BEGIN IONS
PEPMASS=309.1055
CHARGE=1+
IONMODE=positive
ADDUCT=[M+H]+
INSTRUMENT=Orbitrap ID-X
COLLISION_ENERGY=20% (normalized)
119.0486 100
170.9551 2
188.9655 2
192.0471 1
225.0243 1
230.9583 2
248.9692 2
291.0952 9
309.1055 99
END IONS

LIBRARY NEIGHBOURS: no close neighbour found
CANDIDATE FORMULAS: C18H16N2OS (-0.4 ppm), C14H19ClF2O3 (-2.8 ppm), C9H16N4O8 (+4.6 ppm); 24 CHNOPSFCl formulas within 5 ppm
FORMULA: C18H16N2OS
FRAGMENTS: 291.0952 C18H15N2S+; 119.0486 C8H7O+
GROUPS: amide, benzene ring, thiazole
SMILES: Cc1ccc(C(=O)Nc2ncc(Cc3ccccc3)s2)cc1
